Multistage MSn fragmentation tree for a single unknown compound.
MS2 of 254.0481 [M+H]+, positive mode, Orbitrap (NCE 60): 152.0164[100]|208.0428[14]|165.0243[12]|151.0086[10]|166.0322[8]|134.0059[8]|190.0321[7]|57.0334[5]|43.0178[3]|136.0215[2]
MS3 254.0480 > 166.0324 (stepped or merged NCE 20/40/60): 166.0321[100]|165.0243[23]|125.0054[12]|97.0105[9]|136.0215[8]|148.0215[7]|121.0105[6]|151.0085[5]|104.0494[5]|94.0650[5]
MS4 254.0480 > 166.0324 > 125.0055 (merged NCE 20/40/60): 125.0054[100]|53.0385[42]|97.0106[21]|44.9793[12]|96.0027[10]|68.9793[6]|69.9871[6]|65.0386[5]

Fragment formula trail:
C11H12NO4S+ -(C3H4O3)-> C8H8NOS+ -(C2H3N)-> C6H5OS+
{"formula": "C11H11NO4S", "smiles": "CC(O)(Cn1ccc2sccc2c1=O)C(=O)O"}
